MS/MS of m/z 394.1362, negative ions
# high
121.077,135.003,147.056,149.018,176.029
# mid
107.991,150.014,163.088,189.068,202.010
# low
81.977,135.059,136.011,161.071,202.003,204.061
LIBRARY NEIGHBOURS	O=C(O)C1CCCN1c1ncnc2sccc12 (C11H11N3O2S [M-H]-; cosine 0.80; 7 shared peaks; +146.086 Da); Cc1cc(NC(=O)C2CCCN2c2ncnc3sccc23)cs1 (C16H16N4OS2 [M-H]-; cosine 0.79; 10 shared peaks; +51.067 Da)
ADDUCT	[M-H]-
CANDIDATE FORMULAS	C14H20F3N5O5 (+4.6 ppm), C20H21N5O2S (+4.8 ppm), C12H22F5N5O2S (+5.2 ppm), C10H23F2N5O9 (-7.4 ppm); 125 CHNOPSFCl formulas within 10 ppm
FORMULA	C20H21N5O2S
FRAGMENTS	149.018 C7H5N2S-; 135.003 C6H3N2S-; 121.077 C7H9N2-
SMILES	CC(=O)Nc1ccc(C)c(NC(=O)C2CCCN2c2ncnc3sccc23)c1
INSTRUMENT	Bruker timsTOF Pro 2
COLLISION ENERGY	60 eV
CCS	205.0
